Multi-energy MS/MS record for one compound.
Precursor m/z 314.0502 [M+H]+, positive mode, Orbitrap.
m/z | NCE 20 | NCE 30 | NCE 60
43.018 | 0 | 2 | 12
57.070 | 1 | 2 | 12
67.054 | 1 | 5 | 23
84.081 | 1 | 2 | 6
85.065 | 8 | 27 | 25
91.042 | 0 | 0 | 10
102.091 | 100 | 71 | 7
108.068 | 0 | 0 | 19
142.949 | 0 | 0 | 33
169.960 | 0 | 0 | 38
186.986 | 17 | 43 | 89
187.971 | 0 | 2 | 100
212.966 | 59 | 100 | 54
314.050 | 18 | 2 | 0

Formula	C12H16BrN3O2
Smiles	Cc1nc(NC(=O)NCC2CCCO2)ccc1Br
